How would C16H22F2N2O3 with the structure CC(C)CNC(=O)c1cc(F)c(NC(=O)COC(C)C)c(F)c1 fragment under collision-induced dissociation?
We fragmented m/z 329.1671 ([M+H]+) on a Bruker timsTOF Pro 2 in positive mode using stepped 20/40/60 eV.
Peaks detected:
m/z:108.025 | rel_int:4.1 | label:C6H3FN+
m/z:110.041 | rel_int:7.6 | label:C6H5FN+
m/z:126.036 | rel_int:3.1
m/z:128.031 | rel_int:10.3 | label:C6H4F2N+
m/z:130.047 | rel_int:32.6 | label:C6H6F2N+
m/z:140.031 | rel_int:3.3 | label:C7H4F2N+
m/z:142.047 | rel_int:17.2 | label:C7H6F2N+
m/z:156.026 | rel_int:50.2 | label:C7H4F2NO+
m/z:168.026 | rel_int:19.0 | label:C8H4F2NO+
m/z:173.052 | rel_int:39.4 | label:C7H7F2N2O+
m/z:185.052 | rel_int:16.7 | label:C8H7F2N2O+
m/z:229.115 | rel_int:55.2 | label:C11H15F2N2O+
m/z:231.058 | rel_int:20.0 | label:C9H9F2N2O3+
m/z:241.115 | rel_int:8.3 | label:C12H15F2N2O+
m/z:287.120 | rel_int:100.0 | label:C13H17F2N2O3+
m/z:329.167 | rel_int:76.8 | label:C16H23F2N2O3+
